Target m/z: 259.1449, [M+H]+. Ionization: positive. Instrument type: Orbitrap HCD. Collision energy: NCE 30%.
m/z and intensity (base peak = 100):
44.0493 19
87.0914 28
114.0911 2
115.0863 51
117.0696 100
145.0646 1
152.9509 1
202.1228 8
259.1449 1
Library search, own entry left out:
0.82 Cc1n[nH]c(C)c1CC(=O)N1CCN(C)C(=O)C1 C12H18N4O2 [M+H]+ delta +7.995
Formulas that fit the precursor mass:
C10H21F3N2S (-0.5 ppm), C7H20ClFN6O (+2.0 ppm), C15H18N2O2 (+3.1 ppm), C13H23O3P (-3.3 ppm), C14H23ClO2 (-4.0 ppm); 8 CHNOPSFCl formulas within 5 ppm
So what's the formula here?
C15H18N2O2
Interpreted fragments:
202.1228 C13H16NO+, 117.0696 C9H9+, 115.0863 C5H11N2O+, 87.0914 C4H11N2+, 44.0493 C2H6N+
SMILES:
O=C1CN(C(=O)C2Cc3ccccc3C2)CCCN1
